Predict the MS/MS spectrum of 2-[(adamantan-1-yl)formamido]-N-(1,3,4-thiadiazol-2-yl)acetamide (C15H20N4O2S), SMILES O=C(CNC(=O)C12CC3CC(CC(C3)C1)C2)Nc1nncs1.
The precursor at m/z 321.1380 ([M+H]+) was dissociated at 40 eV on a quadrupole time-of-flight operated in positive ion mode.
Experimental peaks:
{"mass_to_charge": [102.0122, 135.1173, 163.1119, 220.1340],
 "intensity": [11, 100, 7, 5],
 "ann": ["C2H4N3S+", "C10H15+", "C11H15O+", "C13H18NO2+"]}
